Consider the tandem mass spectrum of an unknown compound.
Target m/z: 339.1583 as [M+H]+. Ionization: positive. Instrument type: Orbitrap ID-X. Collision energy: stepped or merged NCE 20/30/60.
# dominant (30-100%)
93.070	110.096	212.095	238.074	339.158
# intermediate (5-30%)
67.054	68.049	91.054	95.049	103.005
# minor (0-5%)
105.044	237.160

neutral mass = 338.1510
formula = C16H23ClN4O2
groups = urea, piperidine, pyrrolidine, pyrazole, aryl chloride
smiles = O=C(NC1CCOCC1)N1C2CCC1CC(n1cc(Cl)cn1)C2
